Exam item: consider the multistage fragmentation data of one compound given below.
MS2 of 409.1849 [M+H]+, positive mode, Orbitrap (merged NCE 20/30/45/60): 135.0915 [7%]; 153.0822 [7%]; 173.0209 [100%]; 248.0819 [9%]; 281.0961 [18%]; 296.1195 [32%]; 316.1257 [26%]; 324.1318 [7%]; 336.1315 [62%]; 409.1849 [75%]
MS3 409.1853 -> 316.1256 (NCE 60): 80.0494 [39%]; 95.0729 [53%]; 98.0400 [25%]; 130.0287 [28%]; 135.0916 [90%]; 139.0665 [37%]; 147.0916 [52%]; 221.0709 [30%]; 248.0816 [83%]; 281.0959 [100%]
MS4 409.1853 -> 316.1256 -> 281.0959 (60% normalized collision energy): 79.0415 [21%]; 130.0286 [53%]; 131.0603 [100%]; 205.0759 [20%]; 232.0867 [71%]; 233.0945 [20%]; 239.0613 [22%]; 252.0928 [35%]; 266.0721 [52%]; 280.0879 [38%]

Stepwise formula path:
C20H24F3N4O2+ -(C3H8FNO)-> C17H16F2N3O+ -(CH4F)-> C16H12FN3O+
formula	C20H23F3N4O2
smiles	CCC(=O)NCc1nc2c(n1CC)CN(C(=O)c1ccccc1C(F)(F)F)CC2
